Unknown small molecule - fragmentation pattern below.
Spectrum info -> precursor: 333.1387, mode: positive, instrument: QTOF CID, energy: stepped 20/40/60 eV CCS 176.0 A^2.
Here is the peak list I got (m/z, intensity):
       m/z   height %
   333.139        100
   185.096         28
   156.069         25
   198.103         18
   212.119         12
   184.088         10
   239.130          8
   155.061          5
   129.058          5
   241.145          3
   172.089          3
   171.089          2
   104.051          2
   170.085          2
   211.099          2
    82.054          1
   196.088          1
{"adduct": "[M+H]+", "formula": "C16H20N4O2S", "groups": "aniline nitrogen, sulfonamide, benzene ring, piperazine, pyrimidine", "smiles": "c1ccccc1-c1nccc(N2CCN(S(=O)(=O)CC)CC2)n1"}
